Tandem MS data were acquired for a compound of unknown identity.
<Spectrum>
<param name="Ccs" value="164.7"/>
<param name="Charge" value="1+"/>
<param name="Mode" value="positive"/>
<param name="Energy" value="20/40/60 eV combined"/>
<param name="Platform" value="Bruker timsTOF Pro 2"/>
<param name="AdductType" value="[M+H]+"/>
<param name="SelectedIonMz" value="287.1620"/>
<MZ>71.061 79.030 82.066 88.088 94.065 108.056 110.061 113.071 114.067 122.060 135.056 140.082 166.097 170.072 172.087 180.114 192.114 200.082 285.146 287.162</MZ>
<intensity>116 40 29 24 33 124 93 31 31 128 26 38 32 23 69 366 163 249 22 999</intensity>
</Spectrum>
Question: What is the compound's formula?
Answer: C14H18N6O
Question: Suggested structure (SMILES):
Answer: CN(C)c1nc(O)cc(C2CCN(c3cnccn3)C2)n1
